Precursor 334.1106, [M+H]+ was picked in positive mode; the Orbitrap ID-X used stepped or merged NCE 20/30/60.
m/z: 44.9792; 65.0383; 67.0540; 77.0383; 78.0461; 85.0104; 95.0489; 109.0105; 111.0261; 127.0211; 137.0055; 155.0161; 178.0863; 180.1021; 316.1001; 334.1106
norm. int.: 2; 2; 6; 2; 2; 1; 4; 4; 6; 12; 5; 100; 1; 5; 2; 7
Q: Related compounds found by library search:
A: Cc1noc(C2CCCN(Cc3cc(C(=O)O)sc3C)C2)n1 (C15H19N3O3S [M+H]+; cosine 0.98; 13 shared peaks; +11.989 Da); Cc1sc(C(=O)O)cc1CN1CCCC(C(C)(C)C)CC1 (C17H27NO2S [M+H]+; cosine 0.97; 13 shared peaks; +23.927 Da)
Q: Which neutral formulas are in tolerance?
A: C17H19NO4S (-0.5 ppm), C8H21FN5O4PS (-0.8 ppm), C11H20N5O3PS (+2.6 ppm); 35 CHNOPSFCl formulas within 5 ppm
Q: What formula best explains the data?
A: C17H19NO4S
Q: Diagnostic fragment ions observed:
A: 77.0383 = phenyl
Q: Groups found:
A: carboxylic acid; tertiary amine; benzene ring; thiophene
Q: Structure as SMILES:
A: Cc1sc(C(=O)O)cc1CN(C)CC1COc2ccccc2O1
